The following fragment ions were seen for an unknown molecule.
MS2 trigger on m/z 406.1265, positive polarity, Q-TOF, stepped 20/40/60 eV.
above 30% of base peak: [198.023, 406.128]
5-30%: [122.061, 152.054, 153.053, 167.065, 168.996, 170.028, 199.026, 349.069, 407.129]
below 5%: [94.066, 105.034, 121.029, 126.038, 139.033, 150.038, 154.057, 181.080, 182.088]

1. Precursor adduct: [M+H]+
2. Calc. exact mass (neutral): 405.1181
3. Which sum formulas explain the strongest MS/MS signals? 198.023 C8H8NO3S+; 168.996 C7H5O3S+; 167.065 C8H11N2S+; 152.054 C8H10NS+; 122.061 C7H8NO+
4. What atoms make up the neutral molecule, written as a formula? C19H23N3O3S2
5. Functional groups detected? amide; sulfonamide; benzene ring; thiazole
6. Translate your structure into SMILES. Cc1nc2c(s1)C(N(C)S(=O)(=O)c1cccc(C(=O)NC3CC3)c1)CCC2
